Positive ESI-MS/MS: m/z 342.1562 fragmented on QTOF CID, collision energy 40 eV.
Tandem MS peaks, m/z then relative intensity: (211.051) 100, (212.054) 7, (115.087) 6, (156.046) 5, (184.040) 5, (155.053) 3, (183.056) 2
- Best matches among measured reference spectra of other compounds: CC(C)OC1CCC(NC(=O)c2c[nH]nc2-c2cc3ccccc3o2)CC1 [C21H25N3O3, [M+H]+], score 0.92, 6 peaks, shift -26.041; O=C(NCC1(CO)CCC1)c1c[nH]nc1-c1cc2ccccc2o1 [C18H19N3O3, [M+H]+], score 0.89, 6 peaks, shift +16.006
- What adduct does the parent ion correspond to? [M+H]+
- Exact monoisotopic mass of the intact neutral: 341.1488
- Possible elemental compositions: C17H19N5O3 (+0.4 ppm), C11H21F2N5O5 (-6.3 ppm), C10H24N5O6P (+7.3 ppm), C15H18F3N5O (+7.6 ppm); 43 CHNOPSFCl formulas within 10 ppm
- Which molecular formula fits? C17H19N5O3
- Which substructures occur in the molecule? amide, urea, benzene ring, furan, pyrazole
- Putative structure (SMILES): CN(C)C(=O)NCCNC(=O)c1c[nH]nc1-c1cc2ccccc2o1
- Molecule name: 3-(1-benzofuran-2-yl)-N-{2-[(dimethylcarbamoyl)amino]ethyl}-1H-pyrazole-4-carboxamide
